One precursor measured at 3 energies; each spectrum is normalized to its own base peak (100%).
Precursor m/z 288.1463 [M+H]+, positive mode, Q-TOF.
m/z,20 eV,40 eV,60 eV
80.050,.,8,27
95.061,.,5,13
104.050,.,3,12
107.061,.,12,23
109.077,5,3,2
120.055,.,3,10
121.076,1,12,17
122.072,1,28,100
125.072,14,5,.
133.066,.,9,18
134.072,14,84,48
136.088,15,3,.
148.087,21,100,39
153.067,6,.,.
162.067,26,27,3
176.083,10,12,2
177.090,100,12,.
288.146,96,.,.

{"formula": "C14H17N5O2", "smiles": "CCn1cc(OCc2cc(-c3cnn(C)c3C)no2)cn1", "name": "3-(1,5-dimethyl-1H-pyrazol-4-yl)-5-{[(1-ethyl-1H-pyrazol-4-yl)oxy]methyl}-1,2-oxazole"}
